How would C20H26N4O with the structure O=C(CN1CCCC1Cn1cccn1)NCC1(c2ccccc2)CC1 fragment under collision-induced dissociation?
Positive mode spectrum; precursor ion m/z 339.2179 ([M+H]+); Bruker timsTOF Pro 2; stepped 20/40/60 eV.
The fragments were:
**S, 30-100%** 96.0818 [C6H10N+],164.1189 [C9H14N3+],271.1809 [C17H23N2O+],339.2188 [C20H27N4O+]
**M, 5-30%** 91.0555 [C7H7+],103.0554 [C8H7+],131.0864 [C10H11+],141.1032 [C7H13N2O+]
**W, 0-5%** 84.0820 [C5H10N+],112.0766 [C6H10NO+],116.0630 [C9H8+],129.0704 [C10H9+]
